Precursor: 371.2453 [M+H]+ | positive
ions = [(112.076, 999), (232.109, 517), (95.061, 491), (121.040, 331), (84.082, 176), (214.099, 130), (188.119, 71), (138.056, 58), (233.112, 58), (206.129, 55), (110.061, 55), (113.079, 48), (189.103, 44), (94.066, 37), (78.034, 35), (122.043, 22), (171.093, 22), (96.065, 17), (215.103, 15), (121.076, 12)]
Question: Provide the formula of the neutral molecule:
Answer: C21H30N4O2
Question: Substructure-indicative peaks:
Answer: 84.082 = tetrahydropyridinium (piperidine type)
Question: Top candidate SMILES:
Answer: O=C(Nc1ccccn1)C1CCN(C(=O)NCCC2CC3CCC2C3)CC1
Question: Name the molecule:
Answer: N1-(2-{bicyclo[2.2.1]heptan-2-yl}ethyl)-N4-(pyridin-2-yl)piperidine-1,4-dicarboxamide
Question: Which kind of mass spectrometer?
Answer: Bruker timsTOF Pro 2
Question: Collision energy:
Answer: 40 eV
Question: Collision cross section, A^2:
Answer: 189.0
